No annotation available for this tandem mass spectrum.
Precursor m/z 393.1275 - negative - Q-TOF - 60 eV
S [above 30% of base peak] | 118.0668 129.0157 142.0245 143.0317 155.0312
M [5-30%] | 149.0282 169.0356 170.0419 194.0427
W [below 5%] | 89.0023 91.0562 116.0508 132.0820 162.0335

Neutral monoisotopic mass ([M+HCOO]-): 393.1275 - 44.9982 = 348.1293 Da
How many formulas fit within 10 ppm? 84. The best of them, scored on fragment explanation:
C13H16N8O4 -0.4 ppm, 100%
C18H18F2N2O3 +2.1 ppm, 100%
C16H15F3N6 -5.0 ppm, 100%
Tie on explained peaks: C18H18F2N2O3 vs C13H16N8O4. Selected C18H18F2N2O3 at +2.1 ppm, RDBE 10.
Fragment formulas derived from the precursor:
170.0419 C8H6F2NO-, loss of C11H13NO4
169.0356 C8H5F2NO-, loss of C11H14NO4
155.0312 C8H5F2O-, loss of C11H14N2O4
149.0282 C8H4FNO-, loss of C11H15FNO4
143.0317 C7H5F2O-, loss of C12H14N2O4
142.0245 C7H4F2O-, loss of C12H15N2O4
132.0820 C9H10N-, loss of C10H9F2NO5
129.0157 C6H3F2O-, loss of C13H16N2O4
89.0023 C6HO-, loss of C13H18F2N2O4
Structural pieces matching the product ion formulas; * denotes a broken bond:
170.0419 *NC1COc2cc(F)cc(F)c21
169.0356 *NC1COc2cc(F)cc(F)c21
155.0312 *C1COc2cc(F)cc(F)c21
143.0317 *COc1cc(F)cc(F)c1*
Identified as c1cccc(CC(CO)NC(=O)NC2COc3cc(F)cc(F)c32)c1 (molecular formula C18H18F2N2O3).
